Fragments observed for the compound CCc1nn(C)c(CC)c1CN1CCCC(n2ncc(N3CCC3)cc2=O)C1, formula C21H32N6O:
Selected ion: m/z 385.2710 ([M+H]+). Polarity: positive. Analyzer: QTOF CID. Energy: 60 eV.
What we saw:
121.0765 4 C7H9N2+
123.0922 26 C7H11N2+
135.0924 6 C8H11N2+
136.1002 11 C8H12N2+
151.1239 100 C9H15N2+
Ion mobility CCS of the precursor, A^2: 200.1
